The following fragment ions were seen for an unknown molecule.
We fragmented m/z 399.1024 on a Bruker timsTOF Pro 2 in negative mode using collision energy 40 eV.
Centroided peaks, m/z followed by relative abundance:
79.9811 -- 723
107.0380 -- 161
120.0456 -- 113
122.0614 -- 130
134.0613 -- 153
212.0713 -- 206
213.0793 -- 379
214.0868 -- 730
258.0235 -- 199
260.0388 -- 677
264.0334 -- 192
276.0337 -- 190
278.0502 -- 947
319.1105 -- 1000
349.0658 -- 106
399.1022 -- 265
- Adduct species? [M-H]-
- MolecularFormula: C20H20N2O5S
- Identify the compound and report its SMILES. COc1ccccc1NS(=O)(=O)c1cc(C(=O)NCc2ccco2)ccc1C
